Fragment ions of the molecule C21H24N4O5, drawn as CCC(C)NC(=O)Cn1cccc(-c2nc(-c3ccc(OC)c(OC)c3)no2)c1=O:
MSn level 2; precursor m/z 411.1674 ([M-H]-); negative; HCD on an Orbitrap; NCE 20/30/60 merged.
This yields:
411.170 [7%]; 312.099 [100%]; 160.037 [6%]; 94.029 [16%]; 41.998 [40%]
